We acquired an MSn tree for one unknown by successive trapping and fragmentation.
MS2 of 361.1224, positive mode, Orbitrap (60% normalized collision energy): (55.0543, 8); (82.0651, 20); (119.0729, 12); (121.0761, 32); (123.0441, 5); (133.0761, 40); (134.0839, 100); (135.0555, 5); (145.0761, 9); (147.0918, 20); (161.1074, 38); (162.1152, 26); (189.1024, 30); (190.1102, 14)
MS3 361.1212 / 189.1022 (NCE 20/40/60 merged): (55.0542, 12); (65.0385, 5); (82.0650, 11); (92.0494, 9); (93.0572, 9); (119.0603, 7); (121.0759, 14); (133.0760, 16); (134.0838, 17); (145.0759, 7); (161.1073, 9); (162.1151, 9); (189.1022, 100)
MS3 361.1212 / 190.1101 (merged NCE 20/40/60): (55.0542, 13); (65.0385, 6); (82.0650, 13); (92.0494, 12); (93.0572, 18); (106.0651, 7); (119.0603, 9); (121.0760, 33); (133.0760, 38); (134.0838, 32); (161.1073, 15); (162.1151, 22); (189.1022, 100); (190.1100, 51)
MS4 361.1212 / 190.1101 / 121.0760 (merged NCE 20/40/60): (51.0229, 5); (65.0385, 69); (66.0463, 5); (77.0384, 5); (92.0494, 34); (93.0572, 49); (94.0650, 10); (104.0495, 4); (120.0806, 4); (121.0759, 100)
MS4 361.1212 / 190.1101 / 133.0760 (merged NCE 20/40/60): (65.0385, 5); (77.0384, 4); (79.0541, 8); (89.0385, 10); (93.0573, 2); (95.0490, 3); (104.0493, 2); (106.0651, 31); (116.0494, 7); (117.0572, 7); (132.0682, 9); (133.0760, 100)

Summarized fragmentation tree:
C18H21N2O4S+, minus C7H8O3S gives C11H13N2O+
C18H21N2O4S+, minus C7H7O3S gives C11H14N2O+, minus C4H5O gives C7H9N2+
C18H21N2O4S+, minus C7H7O3S gives C11H14N2O+, minus C3H5O gives C8H9N2+
Adduct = [M+H]+
Formula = C18H20N2O4S
Smiles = COc1ccc(S(=O)(=O)Nc2cccc(N3CCCCC3=O)c2)cc1
